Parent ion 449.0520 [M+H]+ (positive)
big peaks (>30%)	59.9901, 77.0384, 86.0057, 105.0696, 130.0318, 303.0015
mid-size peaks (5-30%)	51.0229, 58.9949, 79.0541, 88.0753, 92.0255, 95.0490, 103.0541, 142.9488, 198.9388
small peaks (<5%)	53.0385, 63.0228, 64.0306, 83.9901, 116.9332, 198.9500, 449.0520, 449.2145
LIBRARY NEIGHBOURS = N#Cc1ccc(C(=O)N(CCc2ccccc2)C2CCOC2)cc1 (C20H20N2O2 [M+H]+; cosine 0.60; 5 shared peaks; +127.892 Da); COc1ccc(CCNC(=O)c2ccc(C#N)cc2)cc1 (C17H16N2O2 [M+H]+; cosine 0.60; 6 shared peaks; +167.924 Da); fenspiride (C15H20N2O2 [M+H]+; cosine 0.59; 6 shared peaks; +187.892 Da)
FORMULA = C20H21BrN2O3S
DIAGNOSTIC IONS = 77.0384 = phenyl
SMILES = O=C(NC(=S)N1CCOCC1)c1ccc(OCCc2ccccc2)c(Br)c1
INSTRUMENT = Orbitrap ID-X, MSn scans merged into one pseudo-MS2
COLLISION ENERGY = stepped or merged NCE 20/30/40/60
